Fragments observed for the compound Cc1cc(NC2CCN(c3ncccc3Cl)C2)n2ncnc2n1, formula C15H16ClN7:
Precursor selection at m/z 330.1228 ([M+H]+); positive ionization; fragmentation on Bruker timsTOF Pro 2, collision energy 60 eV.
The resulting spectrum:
109.051[14],
111.995[100],
145.077[12],
153.022[28],
165.022[14],
166.029[42],
181.053[16]
CCS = 174.3
